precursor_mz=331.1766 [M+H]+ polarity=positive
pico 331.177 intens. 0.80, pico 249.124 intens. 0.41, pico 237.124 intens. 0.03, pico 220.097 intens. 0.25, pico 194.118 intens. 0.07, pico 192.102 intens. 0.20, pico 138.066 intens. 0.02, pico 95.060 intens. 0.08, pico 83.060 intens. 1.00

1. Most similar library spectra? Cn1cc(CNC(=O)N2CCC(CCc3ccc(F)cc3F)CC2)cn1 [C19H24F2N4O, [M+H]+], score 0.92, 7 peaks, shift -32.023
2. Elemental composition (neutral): C17H22N4O3
3. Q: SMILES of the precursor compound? O(C)c1cc2c(cc1OC)CCN(C(=O)NCc1cn[nH]c1C)C2
4. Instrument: Orbitrap ID-X
5. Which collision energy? NCE 15
